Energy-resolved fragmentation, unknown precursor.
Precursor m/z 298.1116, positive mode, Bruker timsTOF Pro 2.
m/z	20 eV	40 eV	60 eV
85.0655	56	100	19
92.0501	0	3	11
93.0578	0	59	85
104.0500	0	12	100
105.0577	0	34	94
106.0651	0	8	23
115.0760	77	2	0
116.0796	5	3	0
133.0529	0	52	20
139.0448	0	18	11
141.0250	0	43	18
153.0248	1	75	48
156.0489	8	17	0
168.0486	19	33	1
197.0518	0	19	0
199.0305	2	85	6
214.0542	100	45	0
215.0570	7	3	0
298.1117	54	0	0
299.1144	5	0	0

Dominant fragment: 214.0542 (C9H12NO3S+) at low energy, 104.0500 (C7H6N+) at high energy.
Q: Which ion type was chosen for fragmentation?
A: [M+H]+
Q: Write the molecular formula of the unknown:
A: C14H19NO4S
Q: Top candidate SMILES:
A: CS(=O)c1cccc(NC(=O)COCC2CCCO2)c1
